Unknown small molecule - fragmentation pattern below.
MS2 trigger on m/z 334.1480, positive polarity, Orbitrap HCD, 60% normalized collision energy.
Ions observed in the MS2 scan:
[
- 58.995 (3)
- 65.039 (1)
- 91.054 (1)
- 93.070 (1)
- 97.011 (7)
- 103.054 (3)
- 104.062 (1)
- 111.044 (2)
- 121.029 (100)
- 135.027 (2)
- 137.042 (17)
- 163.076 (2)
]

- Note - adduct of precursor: [M+H]+
- State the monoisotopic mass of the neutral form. 333.1399
- Formula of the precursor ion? C18H24NO3S+
- Dominant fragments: 137.042 C8H9S+; 121.029 C7H5O2+; 97.011 C5H5S+
- What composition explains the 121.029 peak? C7H5O2+
- Seeing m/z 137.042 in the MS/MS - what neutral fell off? C10H15NO3
- Molecular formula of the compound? C18H23NO3S
- how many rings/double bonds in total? 8
- Contained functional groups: amide, alcohol, benzene ring, thiophene
- Canonical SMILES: C(=O)(NCC(C)(O)Cc1ccsc1)c1ccc(OC(C)C)cc1
- Structure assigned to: N-{2-hydroxy-2-[(thiophen-3-yl)methyl]propyl}-4-(propan-2-yloxy)benzamide
